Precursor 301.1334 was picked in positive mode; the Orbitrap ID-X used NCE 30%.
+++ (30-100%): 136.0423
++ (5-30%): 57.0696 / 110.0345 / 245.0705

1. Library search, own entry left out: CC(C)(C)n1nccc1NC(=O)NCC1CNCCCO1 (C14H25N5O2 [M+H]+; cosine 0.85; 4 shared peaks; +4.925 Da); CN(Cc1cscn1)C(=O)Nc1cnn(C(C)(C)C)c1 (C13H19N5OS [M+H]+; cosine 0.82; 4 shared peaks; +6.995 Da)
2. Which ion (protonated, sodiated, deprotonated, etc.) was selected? [M+H]+
3. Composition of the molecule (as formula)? C12H20N4O3S
4. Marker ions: 57.0696 = butyl cation
5. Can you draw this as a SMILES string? CC(C)(C)n1cc(NC(=O)N2CCS(=O)(=O)CC2)cn1
